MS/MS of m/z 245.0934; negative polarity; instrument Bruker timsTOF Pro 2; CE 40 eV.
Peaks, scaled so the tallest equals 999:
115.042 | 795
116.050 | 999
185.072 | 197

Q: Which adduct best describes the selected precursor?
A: [M-H]-
Q: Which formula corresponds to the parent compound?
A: C13H14N2O3
Q: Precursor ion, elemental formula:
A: C13H13N2O3-
Q: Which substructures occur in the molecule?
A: ester, amide, methoxy, benzene ring, indole
Q: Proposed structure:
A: COC(=O)C(C)NC(=O)c1ccc2[nH]ccc2c1
Q: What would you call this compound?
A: methyl (2R)-2-[(1H-indol-5-yl)formamido]propanoate
